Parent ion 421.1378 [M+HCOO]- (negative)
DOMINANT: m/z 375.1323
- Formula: C20H19F3N2O2
- Assign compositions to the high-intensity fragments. 375.1323 C20H18F3N2O2-
- Which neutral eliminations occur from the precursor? CH2O2 (formic acid from the adduct) to 375.1323
- SMILES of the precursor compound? CCC(=O)N1CCCc2ccc(NC(=O)c3ccccc3C(F)(F)F)cc21
- Instrument: Orbitrap ID-X
- CE: NCE 15%
